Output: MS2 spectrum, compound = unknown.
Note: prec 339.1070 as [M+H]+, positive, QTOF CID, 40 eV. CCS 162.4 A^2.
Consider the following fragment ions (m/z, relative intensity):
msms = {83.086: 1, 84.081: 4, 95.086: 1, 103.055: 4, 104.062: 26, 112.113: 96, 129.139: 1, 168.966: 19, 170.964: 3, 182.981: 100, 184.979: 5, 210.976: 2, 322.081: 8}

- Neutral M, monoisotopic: 338.0994
- Give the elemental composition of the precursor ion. C16H24BrN2O+
- Composition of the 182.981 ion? C8H8Br+
- What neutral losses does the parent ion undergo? H3N (ammonia) to 322.081
- Best-fit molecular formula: C16H23BrN2O
- Total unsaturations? 6
- Identify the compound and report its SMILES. C1CC(C(C)N)CN(C(=O)CCc2ccccc2Br)C1
